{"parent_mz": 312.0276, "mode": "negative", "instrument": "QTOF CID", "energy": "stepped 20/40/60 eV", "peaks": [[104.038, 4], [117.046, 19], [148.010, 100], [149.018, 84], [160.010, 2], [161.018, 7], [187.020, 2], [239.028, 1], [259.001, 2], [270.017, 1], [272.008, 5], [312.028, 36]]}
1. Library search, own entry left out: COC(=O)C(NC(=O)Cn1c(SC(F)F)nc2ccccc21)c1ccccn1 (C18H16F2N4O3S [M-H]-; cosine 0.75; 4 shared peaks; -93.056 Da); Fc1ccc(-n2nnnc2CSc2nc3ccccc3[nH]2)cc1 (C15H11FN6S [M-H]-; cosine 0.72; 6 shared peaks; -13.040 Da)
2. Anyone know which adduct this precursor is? [M-H]-
3. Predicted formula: C15H11N3OS2
4. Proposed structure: c12ccccc1nc(SCc1ncc(-c3cccs3)o1)[nH]2
